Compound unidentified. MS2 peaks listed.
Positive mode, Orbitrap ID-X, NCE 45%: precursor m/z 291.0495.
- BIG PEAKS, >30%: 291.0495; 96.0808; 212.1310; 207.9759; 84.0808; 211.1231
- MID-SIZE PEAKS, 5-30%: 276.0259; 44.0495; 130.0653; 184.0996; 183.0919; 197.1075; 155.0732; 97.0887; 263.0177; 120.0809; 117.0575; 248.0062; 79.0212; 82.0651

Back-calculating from [M+H-H2O]+, 291.0495 + 17.0033 yields a neutral mass of 308.0528 Da.
Allowing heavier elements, C14H17BrN2O fits at +1.2 ppm (RDBE 7).
The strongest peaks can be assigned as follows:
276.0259 C13H13BrN2+, loss of a methyl radical (CH3)
212.1310 C14H16N2+, loss of a bromine radical (Br)
211.1231 C14H15N2+, loss of hydrogen bromide (BrH)
207.9759 C9H7BrN+, loss of C5H9N
96.0808 C6H10N+, loss of C8H6BrN
84.0808 C5H10N+, loss of C9H6BrN
44.0495 C2H6N+, loss of C12H10BrN
For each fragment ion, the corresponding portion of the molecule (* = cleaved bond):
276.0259 *C(c1c[nH]c2ccc(Br)cc12)C1CCCN1*
212.1310 *c1ccc2[nH]cc(C(*)C3CCCN3C)c2c1
211.1231 *c1ccc2[nH]cc(C(*)C3CCCN3C)c2c1
207.9759 *C(*)c1c[nH]c2ccc(Br)cc12
Everything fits (S)-(5-bromo-1H-indol-3-yl)((R)-1-methylpyrrolidin-2-yl)methanol, C14H17BrN2O, SMILES C(O)(c1c[nH]c2ccc(Br)cc12)C1CCCN1C.
